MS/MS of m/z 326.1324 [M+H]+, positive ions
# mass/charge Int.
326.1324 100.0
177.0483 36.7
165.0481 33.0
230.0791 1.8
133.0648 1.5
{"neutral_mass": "325.1249", "formula": "C18H19N3OS", "precursor_ion": "C18H20N3OS+", "fragments": "177.0483 C9H9N2S+; 165.0481 C8H9N2S+", "groups": "amide; benzene ring; thiophene; pyrazole", "smiles": "Cn1nc(-c2cccs2)cc1CNC(=O)CCc1ccccc1", "instrument": "Orbitrap ID-X", "collision_energy": "NCE 20%"}
